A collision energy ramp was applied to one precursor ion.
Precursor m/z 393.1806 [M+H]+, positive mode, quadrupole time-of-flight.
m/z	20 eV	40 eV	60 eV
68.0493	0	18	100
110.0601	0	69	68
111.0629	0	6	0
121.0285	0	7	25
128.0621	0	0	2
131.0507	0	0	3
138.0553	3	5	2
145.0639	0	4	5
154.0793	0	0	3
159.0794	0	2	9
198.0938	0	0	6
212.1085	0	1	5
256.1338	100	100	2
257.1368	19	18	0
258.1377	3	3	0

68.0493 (C4H6N+) becomes the base peak at high energy, while 256.1338 (C16H18NO2+) holds that role at low energy.
Which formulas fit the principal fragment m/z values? 256.1338 C16H18NO2+; 121.0285 C7H5O2+; 110.0601 C6H8NO+; 68.0493 C4H6N+. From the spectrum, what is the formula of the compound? C23H24N2O4. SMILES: Cc1cccc2c1OCCC2NC(=O)c1ccccc1OCc1c(C)noc1C.
